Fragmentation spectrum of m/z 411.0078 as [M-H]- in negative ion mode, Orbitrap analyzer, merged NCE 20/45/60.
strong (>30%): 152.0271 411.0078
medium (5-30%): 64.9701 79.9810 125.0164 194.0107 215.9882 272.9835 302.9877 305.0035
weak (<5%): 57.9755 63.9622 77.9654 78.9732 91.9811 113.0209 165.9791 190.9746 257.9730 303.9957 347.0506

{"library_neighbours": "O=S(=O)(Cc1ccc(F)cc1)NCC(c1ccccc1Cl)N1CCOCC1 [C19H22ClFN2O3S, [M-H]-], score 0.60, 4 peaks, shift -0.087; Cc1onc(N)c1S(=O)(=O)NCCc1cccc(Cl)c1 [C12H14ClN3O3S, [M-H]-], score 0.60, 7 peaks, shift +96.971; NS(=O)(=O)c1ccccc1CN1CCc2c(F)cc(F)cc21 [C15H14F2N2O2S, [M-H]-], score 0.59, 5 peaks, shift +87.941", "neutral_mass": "412.0141", "formula": "C17H17ClN2O2S3", "fragments": "215.9882 C8H7ClNO2S-; 194.0107 C9H8NS2-; 152.0271 C8H7ClN-; 125.0164 C7H6Cl-; 79.9810 H2NO2S-; 64.9701 HO2S-", "rdbe": "10", "smiles": "Cc1csc(-c2cc(S(=O)(=O)NCCc3ccc(Cl)cc3)c(C)s2)n1"}
